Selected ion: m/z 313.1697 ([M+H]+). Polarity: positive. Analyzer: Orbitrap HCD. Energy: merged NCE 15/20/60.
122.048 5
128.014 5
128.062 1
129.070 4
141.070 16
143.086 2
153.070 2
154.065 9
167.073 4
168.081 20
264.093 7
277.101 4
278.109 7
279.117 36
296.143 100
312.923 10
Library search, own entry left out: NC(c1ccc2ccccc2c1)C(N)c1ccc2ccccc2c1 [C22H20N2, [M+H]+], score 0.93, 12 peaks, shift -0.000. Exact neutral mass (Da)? 312.1626. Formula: C22H20N2. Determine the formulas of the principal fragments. 296.143 C22H18N+; 279.117 C22H15+; 168.081 C12H10N+; 154.065 C11H8N+; 141.070 C11H9+. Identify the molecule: (1R,2R)-1,2-Di(naphthalen-1-yl)ethane-1,2-diamine. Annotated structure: NC(c1cccc2ccccc12)C(N)c1cccc2ccccc12.
